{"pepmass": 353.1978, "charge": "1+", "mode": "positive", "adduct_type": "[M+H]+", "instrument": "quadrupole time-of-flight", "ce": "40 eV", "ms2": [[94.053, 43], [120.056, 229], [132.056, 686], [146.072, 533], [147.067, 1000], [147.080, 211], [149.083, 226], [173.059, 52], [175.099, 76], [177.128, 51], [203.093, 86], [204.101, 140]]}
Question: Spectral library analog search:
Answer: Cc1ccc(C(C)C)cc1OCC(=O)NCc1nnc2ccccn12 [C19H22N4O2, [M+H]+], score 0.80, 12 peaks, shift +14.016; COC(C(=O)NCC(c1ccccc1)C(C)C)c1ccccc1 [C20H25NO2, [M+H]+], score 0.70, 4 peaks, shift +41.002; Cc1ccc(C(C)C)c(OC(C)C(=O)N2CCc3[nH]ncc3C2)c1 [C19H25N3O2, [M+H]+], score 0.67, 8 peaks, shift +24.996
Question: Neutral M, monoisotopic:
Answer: 352.1899
Question: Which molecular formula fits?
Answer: C20H24N4O2
Question: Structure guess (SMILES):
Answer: CC(Oc1cccc(C(C)(C)C)c1)C(=O)NCc1nnc2ccccn12
